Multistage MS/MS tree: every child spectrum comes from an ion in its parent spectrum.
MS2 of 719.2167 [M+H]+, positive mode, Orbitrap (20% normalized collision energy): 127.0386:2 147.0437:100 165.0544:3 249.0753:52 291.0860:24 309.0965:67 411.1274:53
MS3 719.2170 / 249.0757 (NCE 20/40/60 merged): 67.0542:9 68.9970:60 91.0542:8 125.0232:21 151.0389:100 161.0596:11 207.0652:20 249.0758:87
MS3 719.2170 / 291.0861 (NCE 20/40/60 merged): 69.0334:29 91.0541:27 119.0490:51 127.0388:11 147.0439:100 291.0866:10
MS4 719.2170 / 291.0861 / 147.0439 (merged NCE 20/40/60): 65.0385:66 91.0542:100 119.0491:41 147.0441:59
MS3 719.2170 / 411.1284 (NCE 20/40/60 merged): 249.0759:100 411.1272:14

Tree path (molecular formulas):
C34H39O17+, minus C21H26O12 gives C13H13O5+
C34H39O17+, minus C19H24O11 gives C15H15O6+, minus C6H8O4 gives C9H7O2+
C34H39O17+, minus C15H16O7 gives C19H23O10+
Formula: C34H38O17
Class: Organooxygen compounds
Name: Aloenin B
Smiles: COc1cc(-c2c(C)cc(OC3OC(CO)C(O)C(O)C3O)cc2OC2OC(CO)C(O)C(O)C2OC(=O)C=Cc2ccc(O)cc2)oc(=O)c1
Main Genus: Aloe
